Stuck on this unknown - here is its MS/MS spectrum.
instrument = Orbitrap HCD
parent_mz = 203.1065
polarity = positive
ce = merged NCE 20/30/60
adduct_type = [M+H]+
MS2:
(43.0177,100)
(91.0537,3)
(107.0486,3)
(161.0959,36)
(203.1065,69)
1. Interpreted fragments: 161.0959 C11H13O+; 107.0486 C7H7O+; 43.0177 C2H3O+
2. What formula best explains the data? C13H14O2
3. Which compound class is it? Organoheterocyclic compounds / Benzopyrans
4. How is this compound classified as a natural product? Terpenoids / Meroterpenoids / Merohemiterpenoids
5. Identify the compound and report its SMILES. CC(=O)c1ccc2c(c1)C=CC(C)(C)O2
6. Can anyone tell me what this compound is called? Demethoxyencecalin
